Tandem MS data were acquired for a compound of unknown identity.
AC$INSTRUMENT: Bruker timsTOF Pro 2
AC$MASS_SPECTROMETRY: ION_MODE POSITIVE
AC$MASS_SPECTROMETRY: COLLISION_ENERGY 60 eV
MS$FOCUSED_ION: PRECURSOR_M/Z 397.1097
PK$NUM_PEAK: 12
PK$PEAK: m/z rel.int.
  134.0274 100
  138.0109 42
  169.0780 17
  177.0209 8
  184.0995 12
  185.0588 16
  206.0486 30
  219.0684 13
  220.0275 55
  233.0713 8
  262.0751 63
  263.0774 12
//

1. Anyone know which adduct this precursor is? [M+H]+
2. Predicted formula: C17H21ClN4O3S
3. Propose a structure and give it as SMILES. CC(C)c1c(NC(=O)CN2CCCS2(=O)=O)cnn1-c1ccc(Cl)cc1
4. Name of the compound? N-[1-(4-chlorophenyl)-5-(propan-2-yl)-1H-pyrazol-4-yl]-2-(1,1-dioxo-1lambda6,2-thiazolidin-2-yl)acetamide
